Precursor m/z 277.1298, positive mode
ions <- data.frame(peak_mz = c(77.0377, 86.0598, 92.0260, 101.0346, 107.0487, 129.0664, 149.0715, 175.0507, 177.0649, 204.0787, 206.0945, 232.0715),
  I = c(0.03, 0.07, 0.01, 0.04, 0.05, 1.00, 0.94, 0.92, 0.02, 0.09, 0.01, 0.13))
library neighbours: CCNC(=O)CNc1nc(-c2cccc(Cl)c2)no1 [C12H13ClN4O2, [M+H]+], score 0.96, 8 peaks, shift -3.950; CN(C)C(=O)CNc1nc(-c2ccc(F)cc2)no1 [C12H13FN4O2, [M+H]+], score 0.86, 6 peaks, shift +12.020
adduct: [M+H]+
formula: C13H16N4O3
fragments: 232.0715 C11H10N3O3+, 204.0787 C10H10N3O2+, 175.0507 C9H7N2O2+, 149.0715 C8H9N2O+, 86.0598 C4H8NO+
neutral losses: C2H7N (dimethylamine or ethylamine) to 232.0715
diagnostic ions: 77.0377 = phenyl
groups: amide, methoxy, benzene ring
name: N-ethyl-2-{[3-(3-methoxyphenyl)-1,2,4-oxadiazol-5-yl]amino}acetamide
smiles: CCNC(=O)CNc1nc(-c2cccc(OC)c2)no1
instrument: Bruker timsTOF Pro 2
collision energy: 20 eV
ccs: 166.6
